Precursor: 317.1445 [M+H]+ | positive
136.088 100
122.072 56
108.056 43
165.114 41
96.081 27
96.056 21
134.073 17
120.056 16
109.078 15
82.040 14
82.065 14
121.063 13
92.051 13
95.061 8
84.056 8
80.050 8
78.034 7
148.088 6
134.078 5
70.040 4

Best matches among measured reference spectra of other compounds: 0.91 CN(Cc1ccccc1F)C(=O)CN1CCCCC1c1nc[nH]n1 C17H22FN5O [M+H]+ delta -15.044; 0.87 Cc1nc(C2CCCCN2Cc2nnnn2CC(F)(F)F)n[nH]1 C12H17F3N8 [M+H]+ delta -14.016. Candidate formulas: C11H15F3N8 (+0.1 ppm), C17H26Cl2O (+3.6 ppm), C10H25N2O7P (-8.6 ppm); 44 CHNOPSFCl formulas within 10 ppm. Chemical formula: C11H15F3N8. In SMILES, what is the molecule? N1(Cc2nnnn2CC(F)(F)F)CCCCC1c1nc[nH]n1. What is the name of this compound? 2-(1H-1,2,4-triazol-3-yl)-1-{[1-(2,2,2-trifluoroethyl)-1H-1,2,3,4-tetrazol-5-yl]methyl}piperidine. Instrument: Bruker timsTOF Pro 2. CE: 60 eV. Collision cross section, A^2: 165.2.
